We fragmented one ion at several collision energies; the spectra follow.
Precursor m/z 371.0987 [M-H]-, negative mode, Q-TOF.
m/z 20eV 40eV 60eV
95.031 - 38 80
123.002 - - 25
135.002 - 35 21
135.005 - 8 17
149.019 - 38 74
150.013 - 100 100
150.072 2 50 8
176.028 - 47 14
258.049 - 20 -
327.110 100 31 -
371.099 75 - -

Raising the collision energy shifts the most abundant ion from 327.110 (C17H16FN4S-) to 150.013 (C6H4N3S-).
{"fragments": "327.110 C17H16FN4S-, 176.028 C8H6N3S-, 150.072 C9H9FN-, 150.013 C6H4N3S-, 135.002 C6H3N2S-, 95.031 C6H4F-", "formula": "C18H17FN4O2S", "smiles": "O=C(O)c1cc(F)ccc1CN1CCN(c2ncnc3sccc23)CC1", "name": "5-fluoro-2-[(4-{thieno[2,3-d]pyrimidin-4-yl}piperazin-1-yl)methyl]benzoic acid"}
